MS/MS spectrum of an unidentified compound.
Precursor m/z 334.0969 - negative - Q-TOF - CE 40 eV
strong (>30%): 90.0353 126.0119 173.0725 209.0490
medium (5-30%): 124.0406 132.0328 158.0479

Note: [M-H]- assumed; M = 334.0969 + 1.0073 = 335.1042 Da.
10 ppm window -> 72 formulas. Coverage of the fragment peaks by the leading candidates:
C11H15F2N5O5 +0.2 ppm, 100%
C16H18ClN3O3 +1.5 ppm, 100%
C15H18N3O4P +2.0 ppm, 100%
C14H17N5O3S -3.1 ppm, 100%
Explained-intensity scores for C16H18ClN3O3 and C11H15F2N5O5 are indistinguishable; the molecular formula is C16H18ClN3O3 (+1.5 ppm, RDBE 9).
Fragment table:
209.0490 C10H10ClN2O-, loss of C6H7NO2
173.0725 C10H9N2O-, loss of C6H8ClNO2
126.0119 C6H5ClN-, loss of C10H12N2O3
124.0406 C6H6NO2-, loss of C10H11ClN2O
90.0353 C6H4N-, loss of C10H13ClN2O3
Structural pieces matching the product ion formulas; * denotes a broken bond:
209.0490 *Nc1ccc(C(=O)NC2CC2)c(Cl)c1
173.0725 *Nc1ccc(C(=O)NC2CC2)c(*)c1
126.0119 *Nc1ccc(*)c(Cl)c1
124.0406 *C(=O)CNC(=O)C1CC1
Verdict: 2-chloro-N-cyclopropyl-4-[2-(cyclopropylformamido)acetamido]benzamide, formula C16H18ClN3O3, SMILES O=C(CNC(=O)C1CC1)Nc1ccc(C(=O)NC2CC2)c(Cl)c1.
